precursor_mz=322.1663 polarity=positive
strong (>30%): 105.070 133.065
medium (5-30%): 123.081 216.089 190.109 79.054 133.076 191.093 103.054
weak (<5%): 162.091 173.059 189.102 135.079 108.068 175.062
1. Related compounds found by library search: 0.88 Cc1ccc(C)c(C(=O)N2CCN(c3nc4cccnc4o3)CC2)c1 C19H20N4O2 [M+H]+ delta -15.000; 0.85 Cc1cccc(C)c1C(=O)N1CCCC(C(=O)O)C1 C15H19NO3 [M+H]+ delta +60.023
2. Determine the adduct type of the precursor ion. [M+H]+
3. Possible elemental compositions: C18H19N5O (+0.2 ppm), C10H23N7O3S (+2.2 ppm), C15H20FN5O2 (-3.4 ppm), C7H22ClF2N9O (-4.3 ppm), C17H23NO5 (+4.4 ppm); 13 CHNOPSFCl formulas within 5 ppm
4. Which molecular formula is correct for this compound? C18H19N5O
5. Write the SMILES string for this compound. Cc1ccc(C)c(C(=O)Nc2cnc(-n3nc(C)cc3C)nc2)c1
6. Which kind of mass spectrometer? Orbitrap ID-X
7. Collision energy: NCE 60%
